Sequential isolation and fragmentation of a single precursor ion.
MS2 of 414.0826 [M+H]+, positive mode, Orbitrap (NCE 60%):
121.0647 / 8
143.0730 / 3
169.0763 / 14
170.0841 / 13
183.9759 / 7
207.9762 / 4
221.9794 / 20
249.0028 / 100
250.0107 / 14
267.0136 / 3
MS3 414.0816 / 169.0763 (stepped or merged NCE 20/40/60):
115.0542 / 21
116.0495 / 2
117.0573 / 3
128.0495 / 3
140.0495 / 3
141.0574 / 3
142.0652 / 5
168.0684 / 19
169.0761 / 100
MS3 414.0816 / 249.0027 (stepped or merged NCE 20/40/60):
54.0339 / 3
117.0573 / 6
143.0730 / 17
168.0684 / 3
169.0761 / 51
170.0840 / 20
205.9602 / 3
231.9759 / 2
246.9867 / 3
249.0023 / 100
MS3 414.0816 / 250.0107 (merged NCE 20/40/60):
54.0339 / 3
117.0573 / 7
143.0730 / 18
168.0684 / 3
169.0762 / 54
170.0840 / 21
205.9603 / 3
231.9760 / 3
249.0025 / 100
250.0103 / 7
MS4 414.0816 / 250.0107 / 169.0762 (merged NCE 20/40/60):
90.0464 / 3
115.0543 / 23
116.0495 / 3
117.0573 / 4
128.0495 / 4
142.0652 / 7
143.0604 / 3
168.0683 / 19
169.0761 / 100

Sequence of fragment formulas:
C20H21BrN3O2+, minus C9H12BrNO2 gives C11H9N2+
C20H21BrN3O2+, minus C9H11NO2 gives C11H10BrN2+
C20H21BrN3O2+, minus C9H10NO2 gives C11H11BrN2+, minus BrH2 gives C11H9N2+
formula	C20H20BrN3O2
smiles	O=C(NCCc1ccc(O)cc1)C1CCC2=Nc3ccc(Br)cc3CN21
name	(Rac)-NMDAR antagonist 1
